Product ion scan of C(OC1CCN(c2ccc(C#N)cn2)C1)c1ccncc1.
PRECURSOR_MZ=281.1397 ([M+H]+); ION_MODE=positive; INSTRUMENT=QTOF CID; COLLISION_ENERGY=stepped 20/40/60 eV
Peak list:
80.051	5	C5H6N+
92.051	4	C6H6N+
93.058	4	C6H7N+
103.030	29	C6H3N2+
108.045	9	C6H6NO+
109.053	14
110.060	7	C6H8NO+
130.041	4	C7H4N3+
132.057	31	C7H6N3+
144.057	9	C8H6N3+
156.057	5	C9H6N3+
157.064	8
170.072	6	C10H8N3+
171.079	4
172.088	45	C10H10N3+
281.140	100	C16H17N4O+
